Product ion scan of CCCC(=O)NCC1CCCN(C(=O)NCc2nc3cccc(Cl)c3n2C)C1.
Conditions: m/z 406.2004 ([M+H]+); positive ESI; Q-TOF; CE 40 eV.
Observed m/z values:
98.097 : 9
115.124 : 7
141.103 : 3
167.155 : 2
179.038 : 72
185.166 : 56
222.044 : 100
Collision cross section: 195.1
